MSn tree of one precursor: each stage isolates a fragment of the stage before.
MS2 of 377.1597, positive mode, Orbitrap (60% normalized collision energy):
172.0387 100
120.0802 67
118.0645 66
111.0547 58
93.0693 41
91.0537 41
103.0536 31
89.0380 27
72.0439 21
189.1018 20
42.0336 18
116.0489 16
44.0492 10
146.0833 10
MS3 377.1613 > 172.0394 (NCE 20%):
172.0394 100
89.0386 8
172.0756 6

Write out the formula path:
C21H21N4O3+ -(C11H15N3O)-> C10H6NO2+
1. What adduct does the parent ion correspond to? [M+H-H2O]+
2. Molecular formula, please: C21H22N4O4
3. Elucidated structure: Cn1cc2c(n1)C(O)CC1(CCN(C(=O)c3ccc(-c4cnco4)cc3)CC1)O2
